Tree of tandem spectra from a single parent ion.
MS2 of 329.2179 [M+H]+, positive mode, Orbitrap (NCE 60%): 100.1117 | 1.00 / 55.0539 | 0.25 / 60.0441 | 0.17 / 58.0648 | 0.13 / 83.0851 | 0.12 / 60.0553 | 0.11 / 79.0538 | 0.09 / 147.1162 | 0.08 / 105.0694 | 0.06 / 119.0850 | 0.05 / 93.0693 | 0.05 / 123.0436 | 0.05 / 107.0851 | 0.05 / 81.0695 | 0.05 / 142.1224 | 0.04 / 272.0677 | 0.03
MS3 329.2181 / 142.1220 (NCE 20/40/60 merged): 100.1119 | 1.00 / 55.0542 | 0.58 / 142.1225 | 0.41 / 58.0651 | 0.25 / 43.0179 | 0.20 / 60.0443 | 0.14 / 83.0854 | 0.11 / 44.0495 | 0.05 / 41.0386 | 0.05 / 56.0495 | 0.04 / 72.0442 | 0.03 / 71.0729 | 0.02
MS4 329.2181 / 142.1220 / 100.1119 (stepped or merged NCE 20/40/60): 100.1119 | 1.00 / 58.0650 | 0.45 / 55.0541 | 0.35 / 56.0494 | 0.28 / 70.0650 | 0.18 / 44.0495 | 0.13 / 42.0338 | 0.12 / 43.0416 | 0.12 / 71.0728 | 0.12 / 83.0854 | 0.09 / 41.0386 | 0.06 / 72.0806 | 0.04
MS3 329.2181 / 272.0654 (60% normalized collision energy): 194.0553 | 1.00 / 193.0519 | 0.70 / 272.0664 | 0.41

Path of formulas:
C15H29N4O4+, minus C7H13N3O3 gives C8H16NO+, minus C2H2O gives C6H14N+
C15H29N4O4+, minus C2H19N gives C13H10N3O4+
1. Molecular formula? C15H28N4O4
2. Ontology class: Carboxylic acids and derivatives / Amino acids, peptides, and analogues
3. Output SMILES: CCC(CC)C(NC(C)=O)C1C(N=C(N)N)CC(C(=O)O)C1O
4. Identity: Peramivir
